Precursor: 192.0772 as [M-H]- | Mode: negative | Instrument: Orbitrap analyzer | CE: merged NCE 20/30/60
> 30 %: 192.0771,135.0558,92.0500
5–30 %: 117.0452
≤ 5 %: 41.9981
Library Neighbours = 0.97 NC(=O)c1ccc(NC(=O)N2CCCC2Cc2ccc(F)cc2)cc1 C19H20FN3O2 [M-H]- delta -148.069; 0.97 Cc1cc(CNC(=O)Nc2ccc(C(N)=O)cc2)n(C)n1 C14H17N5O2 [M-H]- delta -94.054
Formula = C9H11N3O2
Fragments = 135.0558 C7H7N2O-, 117.0452 C7H5N2-, 92.0500 C6H6N-
Smiles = NCC(=O)Nc1ccc(C(N)=O)cc1
Name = 4-(2-aminoacetamido)benzamide
